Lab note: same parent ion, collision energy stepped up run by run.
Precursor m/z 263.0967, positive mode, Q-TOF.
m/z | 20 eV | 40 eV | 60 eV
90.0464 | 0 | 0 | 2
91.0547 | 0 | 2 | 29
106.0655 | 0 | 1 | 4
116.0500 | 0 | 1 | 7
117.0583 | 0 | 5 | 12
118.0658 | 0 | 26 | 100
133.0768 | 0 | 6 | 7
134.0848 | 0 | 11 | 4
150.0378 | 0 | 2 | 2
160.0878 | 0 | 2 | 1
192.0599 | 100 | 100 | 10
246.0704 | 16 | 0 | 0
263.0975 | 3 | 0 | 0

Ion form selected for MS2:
[M+H]+
Note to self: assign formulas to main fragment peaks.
246.0704 C12H12N3OS+, 192.0599 C9H10N3S+, 91.0547 C7H7+
Q: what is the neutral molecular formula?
C12H14N4OS
Identify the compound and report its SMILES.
Cc1ccc(-c2nnc(SCCC(N)=O)[nH]2)cc1
